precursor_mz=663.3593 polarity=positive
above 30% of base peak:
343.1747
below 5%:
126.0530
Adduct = [2M+Na]+
Formula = C16H24N4O3
Fragments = 343.1747 C16H24N4NaO3+
Smiles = CC(C)c1nc(C2CCN(C(=O)C3CCNC(=O)C3)CC2)no1
Name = 4-{4-[5-(propan-2-yl)-1,2,4-oxadiazol-3-yl]piperidine-1-carbonyl}piperidin-2-one
Instrument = Bruker timsTOF Pro 2
Collision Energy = 40 eV
Ccs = 260.9
